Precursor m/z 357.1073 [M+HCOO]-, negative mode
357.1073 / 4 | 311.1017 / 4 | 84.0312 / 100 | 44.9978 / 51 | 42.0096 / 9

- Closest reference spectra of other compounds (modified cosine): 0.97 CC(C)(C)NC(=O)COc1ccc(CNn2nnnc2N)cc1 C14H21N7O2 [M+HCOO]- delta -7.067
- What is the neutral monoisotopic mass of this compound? 312.1102
- Formulas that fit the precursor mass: C10H21FN4O2S2 (+0.3 ppm), C7H17ClF4N6O (+0.8 ppm), C6H17F4N6O2P (+1.4 ppm), C12H17ClN6O2 (-3.4 ppm), C13H20N4OS2 (+4.0 ppm); 29 CHNOPSFCl formulas within 5 ppm
- Composition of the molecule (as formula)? C12H17ClN6O2
- Which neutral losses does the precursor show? CH2O2 (formic acid from the adduct) to 311.1017
- SMILES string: CCOc1cc(CNn2nnnc2N)cc(Cl)c1OCC
- MS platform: Orbitrap ID-X, MSn scans merged into one pseudo-MS2
- Energy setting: NCE 15/20/40/60 merged
